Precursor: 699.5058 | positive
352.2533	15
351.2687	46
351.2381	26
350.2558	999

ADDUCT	[2M+H]+
NEUTRAL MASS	349.2478
FORMULA	C18H31N5O2
FRAGMENTS	350.2558 C18H32N5O2+
INSTRUMENT	Bruker timsTOF Pro 2
COLLISION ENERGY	20 eV
CCS	272.2
